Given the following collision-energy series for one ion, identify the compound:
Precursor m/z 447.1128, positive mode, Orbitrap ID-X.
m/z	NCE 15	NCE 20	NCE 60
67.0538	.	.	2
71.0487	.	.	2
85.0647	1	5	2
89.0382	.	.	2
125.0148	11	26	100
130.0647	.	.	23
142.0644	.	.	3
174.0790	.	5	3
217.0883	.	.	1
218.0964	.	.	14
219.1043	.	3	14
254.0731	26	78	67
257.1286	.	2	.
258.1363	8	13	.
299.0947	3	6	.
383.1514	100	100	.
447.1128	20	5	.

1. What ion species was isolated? [M+H]+
2. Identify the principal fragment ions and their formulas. 258.1363 C15H18N2O2+, 130.0647 C9H8N+, 125.0148 C7H6Cl+
3. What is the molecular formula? C22H23ClN2O4S
4. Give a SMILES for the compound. N(CC1CCCO1)C(=O)Cn1cc(S(=O)(=O)Cc2ccccc2Cl)c2ccccc21
